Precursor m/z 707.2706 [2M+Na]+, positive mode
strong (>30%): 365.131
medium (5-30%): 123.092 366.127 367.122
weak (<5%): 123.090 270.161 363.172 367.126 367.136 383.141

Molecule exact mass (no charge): 342.1402
Anyone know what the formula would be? C19H22N2O2S
What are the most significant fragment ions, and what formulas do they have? 123.092 C7H11N2+
Deduced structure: s1cccc1-c1ccc(C(=O)NCC(O)(C2CC2)C2CC2)c(C)n1
Instrument: Bruker timsTOF Pro 2
Which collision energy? 60 eV
CCS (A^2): 268.4
